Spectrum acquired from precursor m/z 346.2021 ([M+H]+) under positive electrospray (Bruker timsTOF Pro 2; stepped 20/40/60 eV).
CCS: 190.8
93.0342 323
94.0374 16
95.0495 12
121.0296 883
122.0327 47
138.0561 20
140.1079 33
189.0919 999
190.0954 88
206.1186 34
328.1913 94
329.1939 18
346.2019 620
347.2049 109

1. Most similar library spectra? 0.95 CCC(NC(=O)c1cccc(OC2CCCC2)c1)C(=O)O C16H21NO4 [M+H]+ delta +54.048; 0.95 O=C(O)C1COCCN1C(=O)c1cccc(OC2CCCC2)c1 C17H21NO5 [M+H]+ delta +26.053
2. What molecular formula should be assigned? C20H27NO4
3. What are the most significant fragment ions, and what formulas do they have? 328.1913 C20H26NO3+, 206.1186 C12H16NO2+, 189.0919 C12H13O2+, 140.1079 C8H14NO+, 121.0296 C7H5O2+, 93.0342 C6H5O+
4. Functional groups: amide, alcohol, benzene ring
5. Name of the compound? 3-(cyclopentyloxy)-N-[(1R,3R)-3-hydroxy-7-oxaspiro[3.5]nonan-1-yl]benzamide
6. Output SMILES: O=C(NC1CC(O)C12CCOCC2)c1cccc(OC2CCCC2)c1
